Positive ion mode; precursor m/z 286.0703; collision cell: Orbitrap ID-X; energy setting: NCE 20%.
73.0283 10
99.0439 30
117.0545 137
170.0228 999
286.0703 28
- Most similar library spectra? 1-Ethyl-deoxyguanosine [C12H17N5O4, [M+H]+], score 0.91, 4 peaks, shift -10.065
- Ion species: [M+H]+
- Formula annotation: C10H12ClN5O3
- Which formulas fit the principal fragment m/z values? 170.0228 C5H5ClN5+; 117.0545 C5H9O3+
- Class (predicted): Purine 2-deoxyribonucleosides
- Annotated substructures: alcohol; imidazole; pyrimidine; aryl chloride
- Identify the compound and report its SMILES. Nc1nc(Cl)nc2c1ncn2C1CC(O)C(CO)O1
- Which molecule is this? Cladribine
